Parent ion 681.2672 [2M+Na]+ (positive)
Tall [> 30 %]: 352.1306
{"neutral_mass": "329.1409", "formula": "C14H23N3O4S", "instrument": "Bruker timsTOF Pro 2", "collision_energy": "20/40/60 eV combined", "ccs": "250.8"}
